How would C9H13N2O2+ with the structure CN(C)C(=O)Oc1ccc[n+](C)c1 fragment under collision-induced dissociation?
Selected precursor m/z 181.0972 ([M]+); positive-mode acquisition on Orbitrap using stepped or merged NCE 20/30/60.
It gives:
>30%: [72.0440,181.0970]
5-30%: [81.0569,109.0518,124.0754]
<5%: [44.0493,56.0128]
